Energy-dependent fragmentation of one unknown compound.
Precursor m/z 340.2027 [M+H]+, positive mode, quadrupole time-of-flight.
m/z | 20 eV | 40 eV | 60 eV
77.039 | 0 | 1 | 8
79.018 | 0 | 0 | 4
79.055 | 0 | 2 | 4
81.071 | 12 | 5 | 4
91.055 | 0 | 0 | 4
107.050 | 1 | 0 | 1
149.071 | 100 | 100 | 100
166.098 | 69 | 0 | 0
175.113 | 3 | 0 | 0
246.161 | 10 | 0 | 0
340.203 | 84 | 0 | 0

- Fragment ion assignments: 246.161 C14H20N3O+; 166.098 C8H12N3O+; 149.071 C8H9N2O+; 81.071 C6H9+
- what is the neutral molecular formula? C20H25N3O2
- Connectivity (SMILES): n12nc(C(=O)NC3CCC(Oc4ccccc4)CC3)cc1CCCC2
